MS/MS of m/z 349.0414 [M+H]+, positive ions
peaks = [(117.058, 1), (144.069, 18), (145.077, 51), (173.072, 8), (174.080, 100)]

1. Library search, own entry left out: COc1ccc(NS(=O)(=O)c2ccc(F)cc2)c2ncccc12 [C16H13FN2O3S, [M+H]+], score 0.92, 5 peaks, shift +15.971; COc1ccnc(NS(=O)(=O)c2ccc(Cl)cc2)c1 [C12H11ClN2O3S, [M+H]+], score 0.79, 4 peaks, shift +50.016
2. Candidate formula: C16H13ClN2O3S
3. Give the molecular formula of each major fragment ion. 174.080 C10H10N2O+, 173.072 C10H9N2O+, 145.077 C9H9N2+, 144.069 C9H8N2+
4. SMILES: COc1ccc(NS(=O)(=O)c2ccc(Cl)cc2)c2ncccc12
5. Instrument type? Bruker timsTOF Pro 2
6. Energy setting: 40 eV
7. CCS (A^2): 173.0
